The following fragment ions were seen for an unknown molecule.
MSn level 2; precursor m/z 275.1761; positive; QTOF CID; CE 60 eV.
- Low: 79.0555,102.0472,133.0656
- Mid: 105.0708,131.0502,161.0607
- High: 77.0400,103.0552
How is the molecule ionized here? [M+H]+
Formula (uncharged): C16H22N2O2
Please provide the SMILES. CNC1CCCN(C(=O)c2cccc3c2CCOC3)C1
